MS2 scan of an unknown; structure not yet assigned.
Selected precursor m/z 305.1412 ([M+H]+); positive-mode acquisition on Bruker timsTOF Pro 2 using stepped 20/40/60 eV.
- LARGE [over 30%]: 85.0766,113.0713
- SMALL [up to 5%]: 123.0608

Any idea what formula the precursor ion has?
C15H18FN4O2+
Major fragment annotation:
123.0608 C8H8F+, 113.0713 C5H9N2O+, 85.0766 C4H9N2+
Which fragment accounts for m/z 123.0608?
C8H8F+
How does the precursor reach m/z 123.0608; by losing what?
C7H10N4O2
Proposed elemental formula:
C15H17FN4O2
Output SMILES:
Cc1cc(F)ccc1Cc1noc(CN2CCNC(=O)C2)n1
